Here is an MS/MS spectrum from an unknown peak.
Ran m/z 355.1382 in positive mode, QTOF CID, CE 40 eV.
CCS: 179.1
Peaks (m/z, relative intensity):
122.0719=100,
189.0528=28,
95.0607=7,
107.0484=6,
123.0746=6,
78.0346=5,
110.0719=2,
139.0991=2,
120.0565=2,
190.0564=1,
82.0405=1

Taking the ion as [M+H]+, the neutral mass is 355.1382 - 1.0073 = 354.1309 Da.
Tolerance 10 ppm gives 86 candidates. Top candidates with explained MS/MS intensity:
C9H17F3N10S -0.3 ppm, 100%
C11H15FN10O3 -1.0 ppm, 100%
C16H17F3N4O2 +1.6 ppm, 100%
C14H14N10O2 +2.3 ppm, 100%
The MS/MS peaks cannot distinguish C16H17F3N4O2 from C14H14N10O2. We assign C16H17F3N4O2 (+1.6 ppm error, RDBE 9).
Assigned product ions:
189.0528 C9H8F3O+, loss of C7H10N4O
107.0484 C7H7O+, loss of C9H11F3N4O
Taken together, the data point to N-[1-(4H-1,2,4-triazol-3-yl)cyclobutyl]-2-[3-(2,2,2-trifluoroethoxy)phenyl]acetamide (C16H17F3N4O2; C1(NC(=O)Cc2cccc(OCC(F)(F)F)c2)(c2nnc[nH]2)CCC1).
